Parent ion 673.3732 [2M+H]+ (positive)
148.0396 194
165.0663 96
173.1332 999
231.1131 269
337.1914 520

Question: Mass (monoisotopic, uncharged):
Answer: 336.1838
Question: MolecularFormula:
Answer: C21H24N2O2
Question: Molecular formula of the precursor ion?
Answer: C42H49N4O4+
Question: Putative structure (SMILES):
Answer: Cc1cccc(C2CCCCN2C(=O)c2cccc(C(N)=O)c2)c1C
Question: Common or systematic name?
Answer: 3-[2-(2,3-dimethylphenyl)piperidine-1-carbonyl]benzamide
Question: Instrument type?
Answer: Bruker timsTOF Pro 2
Question: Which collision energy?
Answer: 40 eV
Question: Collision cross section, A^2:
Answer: 252.4
